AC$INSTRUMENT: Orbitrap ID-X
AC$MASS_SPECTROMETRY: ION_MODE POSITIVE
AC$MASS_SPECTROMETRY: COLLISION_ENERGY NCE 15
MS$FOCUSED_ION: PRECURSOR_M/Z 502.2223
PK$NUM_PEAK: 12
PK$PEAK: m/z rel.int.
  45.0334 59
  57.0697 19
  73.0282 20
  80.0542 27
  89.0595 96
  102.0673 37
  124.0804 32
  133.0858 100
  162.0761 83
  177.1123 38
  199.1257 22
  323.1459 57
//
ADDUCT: [M+H]+
NEUTRAL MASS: 501.2170
FORMULA: C18H35N3O13
DIAGNOSTIC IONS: 57.0697 = butyl cation
CLASS: Organic oxygen compounds > Organooxygen compounds > Carbohydrates and carbohydrate conjugates
SMILES: NC1C(OC2C(CO)OC(OC3C(CO)OC(O)C(N)C3O)C(N)C2O)OC(CO)C(O)C1O
NAME: D-Glucosaminide
REPORTED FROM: Mycosphaerella pinodes
